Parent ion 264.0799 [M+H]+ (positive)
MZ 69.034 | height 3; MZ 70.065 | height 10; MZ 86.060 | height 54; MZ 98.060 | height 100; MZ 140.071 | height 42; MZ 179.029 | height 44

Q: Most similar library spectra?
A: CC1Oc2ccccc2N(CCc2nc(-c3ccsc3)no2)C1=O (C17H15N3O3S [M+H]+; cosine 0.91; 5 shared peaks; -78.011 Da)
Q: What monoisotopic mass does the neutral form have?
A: 263.0728
Q: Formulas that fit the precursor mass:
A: C12H13N3O2S (-0.9 ppm), C10H15FNO4P (+1.3 ppm), C9H11F2N3O4 (+3.3 ppm), C9H15Cl2N5 (+8.3 ppm), C6H15F2N3O4S (-9.5 ppm); 31 CHNOPSFCl formulas within 10 ppm
Q: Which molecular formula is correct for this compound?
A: C12H13N3O2S
Q: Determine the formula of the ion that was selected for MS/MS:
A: C12H14N3O2S+
Q: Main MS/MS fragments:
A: 179.029 C8H7N2OS+, 98.060 C5H8NO+, 86.060 C4H8NO+
Q: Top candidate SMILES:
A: O=C1CCCN1CCc1nc(-c2ccsc2)no1
Q: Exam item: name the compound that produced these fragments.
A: 1-{2-[3-(thiophen-3-yl)-1,2,4-oxadiazol-5-yl]ethyl}pyrrolidin-2-one
Q: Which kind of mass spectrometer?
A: Bruker timsTOF Pro 2
Q: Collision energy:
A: stepped 20/40/60 eV
Q: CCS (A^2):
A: 155.7
